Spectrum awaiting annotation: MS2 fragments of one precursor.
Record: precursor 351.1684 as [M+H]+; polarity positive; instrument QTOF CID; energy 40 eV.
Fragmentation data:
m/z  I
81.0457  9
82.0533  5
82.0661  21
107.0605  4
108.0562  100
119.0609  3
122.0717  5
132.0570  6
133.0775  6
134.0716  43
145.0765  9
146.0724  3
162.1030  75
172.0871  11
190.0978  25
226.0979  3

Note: [M+H]+ assumed; M = 351.1684 - 1.0073 = 350.1611 Da.
Mass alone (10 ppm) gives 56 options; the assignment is C17H18N8O, error +2.2 ppm, RDBE 13.
Fragment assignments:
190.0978 C10H12N3O+, loss of C7H7N5
162.1030 C9H12N3+, loss of C8H7N5O
134.0716 C7H8N3+, loss of C10H11N5O
108.0562 C5H6N3+, loss of C12H13N5O
82.0661 C5H8N+, loss of C12H11N7O
Fragment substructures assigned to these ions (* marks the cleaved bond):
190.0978 *C(=O)C1CCN(c2cnccn2)CC1
162.1030 *C1CCN(c2cnccn2)CC1
82.0661 *C1CCN(*)CC1
Our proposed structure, O=C(Nc1ccc(-c2nnn[nH]2)cc1)C1CCN(c2cnccn2)CC1, matches the formula C17H18N8O.
